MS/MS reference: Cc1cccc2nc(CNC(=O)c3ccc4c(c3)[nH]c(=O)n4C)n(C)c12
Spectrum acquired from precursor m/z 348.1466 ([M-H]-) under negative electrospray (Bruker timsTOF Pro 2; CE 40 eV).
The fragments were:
131.025	2	C7H3N2O-
132.033	34
145.077	16	C9H9N2-
146.049	100
147.057	99	C8H7N2O-
158.072	5	C9H8N3-
172.051	12	C9H6N3O-
202.062	25	C10H8N3O2-
315.113	16	C18H13N5O-
332.116	5	C18H14N5O2-
333.123	24	C18H15N5O2-
348.148	97	C19H18N5O2-
Ion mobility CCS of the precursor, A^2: 197.2
